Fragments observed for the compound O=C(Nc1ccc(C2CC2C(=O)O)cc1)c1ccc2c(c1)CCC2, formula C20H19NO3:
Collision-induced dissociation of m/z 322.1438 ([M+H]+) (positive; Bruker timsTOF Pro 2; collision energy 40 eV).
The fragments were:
145.065	1.00
117.070	0.23
115.055	0.09
91.055	0.05
176.071	0.05
134.060	0.04
130.065	0.02
Collision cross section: 189.5
